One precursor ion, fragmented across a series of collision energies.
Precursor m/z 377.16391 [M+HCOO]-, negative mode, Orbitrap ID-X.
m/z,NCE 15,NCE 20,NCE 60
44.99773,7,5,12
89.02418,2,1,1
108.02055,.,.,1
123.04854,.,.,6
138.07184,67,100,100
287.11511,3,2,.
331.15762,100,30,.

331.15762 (C17H20FN4O2-) is most intense at low collision energy but is overtaken by 138.07184 (C8H9FN-) at high collision energy.
fragments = 331.15762 C17H20FN4O2-, 138.07184 C8H9FN-
formula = C17H21FN4O2
smiles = CCc1ccc(NC(=O)Nc2cnn(CC3CCCO3)c2)cc1F
